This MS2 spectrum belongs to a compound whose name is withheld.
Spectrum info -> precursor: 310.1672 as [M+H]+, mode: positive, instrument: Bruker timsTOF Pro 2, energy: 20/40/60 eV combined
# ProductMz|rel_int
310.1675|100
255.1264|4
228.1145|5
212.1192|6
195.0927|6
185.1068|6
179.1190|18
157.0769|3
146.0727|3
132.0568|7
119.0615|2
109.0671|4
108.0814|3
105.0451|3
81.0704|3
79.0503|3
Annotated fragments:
255.1264 C14H15N4O+, 212.1192 C13H14N3+, 195.0927 C13H11N2+, 185.1068 C12H13N2+, 179.1190 C10H15N2O+, 157.0769 C10H9N2+, 132.0568 C7H6N3+, 81.0704 C6H9+
Neutral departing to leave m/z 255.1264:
C3H5N
Neutral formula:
C17H19N5O
Groups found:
aniline nitrogen; nitrile; pyridine; pyrrolidine
Any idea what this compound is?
3-[(3aR,6aR)-3a-(5-ethyl-1,3,4-oxadiazol-2-yl)-octahydrocyclopenta[c]pyrrol-2-yl]pyridine-4-carbonitrile
Give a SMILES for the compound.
C1CC2CN(c3cnccc3C#N)CC2(c2nnc(CC)o2)C1
